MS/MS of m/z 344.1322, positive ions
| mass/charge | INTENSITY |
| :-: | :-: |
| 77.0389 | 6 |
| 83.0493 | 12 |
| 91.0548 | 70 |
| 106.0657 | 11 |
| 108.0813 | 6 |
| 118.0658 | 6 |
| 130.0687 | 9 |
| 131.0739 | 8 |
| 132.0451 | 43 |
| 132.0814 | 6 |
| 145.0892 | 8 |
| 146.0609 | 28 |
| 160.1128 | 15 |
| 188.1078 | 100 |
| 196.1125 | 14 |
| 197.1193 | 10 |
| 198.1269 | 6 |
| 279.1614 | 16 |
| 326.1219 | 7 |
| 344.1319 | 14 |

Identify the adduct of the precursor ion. [M+H]+. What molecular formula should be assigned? C19H21NO3S. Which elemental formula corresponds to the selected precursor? C19H22NO3S+. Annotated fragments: 188.1078 C12H14NO+; 132.0451 C8H6NO+; 91.0548 C7H7+. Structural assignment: CC1CC1C(=O)Nc1cccc(CS(=O)(=O)Cc2ccccc2)c1. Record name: 2-methyl-N-[3-(phenylmethanesulfonylmethyl)phenyl]cyclopropane-1-carboxamide. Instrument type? Bruker timsTOF Pro 2. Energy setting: 20/40/60 eV combined. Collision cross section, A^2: 182.4.
